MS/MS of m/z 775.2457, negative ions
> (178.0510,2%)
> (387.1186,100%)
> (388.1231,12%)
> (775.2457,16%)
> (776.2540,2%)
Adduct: [2M-H]-
Neutral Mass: 388.1271
Formula: C19H20N2O7
Precursor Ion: C38H39N4O14-
Groups: carboxylic acid; amide; lactam; methoxy; benzene ring; furan
Smiles: COc1ccc(N2CC(C(=O)NCc3ccc(C(=O)O)o3)CC2=O)cc1OC
Instrument: Bruker timsTOF Pro 2
Collision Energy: 20 eV
Ccs: 268.3
